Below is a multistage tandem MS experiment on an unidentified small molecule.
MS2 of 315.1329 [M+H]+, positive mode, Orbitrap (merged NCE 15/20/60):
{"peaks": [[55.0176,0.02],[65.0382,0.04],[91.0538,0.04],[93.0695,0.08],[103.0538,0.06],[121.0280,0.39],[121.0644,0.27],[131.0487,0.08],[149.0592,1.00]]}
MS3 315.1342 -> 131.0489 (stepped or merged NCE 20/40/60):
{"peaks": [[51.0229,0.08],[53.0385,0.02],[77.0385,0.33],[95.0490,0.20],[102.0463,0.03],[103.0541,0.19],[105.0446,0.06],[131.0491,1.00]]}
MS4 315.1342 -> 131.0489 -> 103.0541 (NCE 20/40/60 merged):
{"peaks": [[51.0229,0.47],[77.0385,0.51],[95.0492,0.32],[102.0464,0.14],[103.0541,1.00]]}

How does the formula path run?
C17H19N2O4+ -(C8H12N2O3)-> C9H7O+ -(CO)-> C8H7+
1. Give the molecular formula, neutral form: C17H18N2O4
2. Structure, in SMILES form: CCOc1ccccc1C(=O)NN1C(=O)C2CC=CCC2C1=O
